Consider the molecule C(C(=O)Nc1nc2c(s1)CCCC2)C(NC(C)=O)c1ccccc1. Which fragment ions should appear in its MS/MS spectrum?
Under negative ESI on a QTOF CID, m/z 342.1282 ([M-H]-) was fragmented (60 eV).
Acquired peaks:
strong (>30%): 126.0386 [C6H8NS-] 153.0491 [C7H9N2S-]
medium (5-30%): 119.0615 152.0417 [C7H8N2S-]
weak (<5%): 111.0269 120.0580
CCS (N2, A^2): 188.6
